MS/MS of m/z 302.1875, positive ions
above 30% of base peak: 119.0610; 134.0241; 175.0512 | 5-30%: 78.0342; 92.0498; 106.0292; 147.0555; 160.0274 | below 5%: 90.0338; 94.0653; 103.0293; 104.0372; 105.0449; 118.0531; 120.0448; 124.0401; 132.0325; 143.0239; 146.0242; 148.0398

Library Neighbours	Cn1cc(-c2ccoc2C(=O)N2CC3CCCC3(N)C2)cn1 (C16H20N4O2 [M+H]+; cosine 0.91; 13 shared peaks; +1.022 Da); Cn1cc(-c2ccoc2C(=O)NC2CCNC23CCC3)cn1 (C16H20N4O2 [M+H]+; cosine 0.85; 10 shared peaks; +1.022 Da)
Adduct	[M+H]+
Candidate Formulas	C16H28ClNO2 (-2.1 ppm), C17H23N3O2 (+4.0 ppm), C12H21F2N7 (-8.1 ppm), C14H24F5N (-8.9 ppm); 17 CHNOPSFCl formulas within 10 ppm
Formula	C17H23N3O2
Smiles	Cn1cc(-c2ccoc2C(=O)NC2CCCCC2(C)C)cn1
Instrument	Bruker timsTOF Pro 2
Collision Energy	60 eV
